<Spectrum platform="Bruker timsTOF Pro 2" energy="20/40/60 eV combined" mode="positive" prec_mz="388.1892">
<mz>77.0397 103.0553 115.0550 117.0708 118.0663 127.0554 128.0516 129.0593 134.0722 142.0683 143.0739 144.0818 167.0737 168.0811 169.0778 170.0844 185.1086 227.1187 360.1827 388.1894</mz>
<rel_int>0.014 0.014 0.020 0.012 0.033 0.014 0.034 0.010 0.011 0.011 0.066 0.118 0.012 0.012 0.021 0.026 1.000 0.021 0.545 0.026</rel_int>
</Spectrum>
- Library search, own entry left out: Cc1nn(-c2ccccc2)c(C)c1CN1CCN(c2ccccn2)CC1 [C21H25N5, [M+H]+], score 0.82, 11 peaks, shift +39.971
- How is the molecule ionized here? [M+H]+
- Formulas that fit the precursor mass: C10H23F6N7O2 (+0.5 ppm), C21H21N7O (+3.0 ppm), C22H26FNO4 (-6.9 ppm); 79 CHNOPSFCl formulas within 10 ppm
- Give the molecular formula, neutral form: C21H21N7O
- Give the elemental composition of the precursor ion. C21H22N7O+
- Which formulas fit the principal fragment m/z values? 185.1086 C12H13N2+; 128.0516 C9H6N+; 118.0663 C8H8N+
- Putative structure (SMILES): Cc1nn(-c2ccccc2)c(C)c1CCC(=O)Nc1cccc(-n2cnnn2)c1
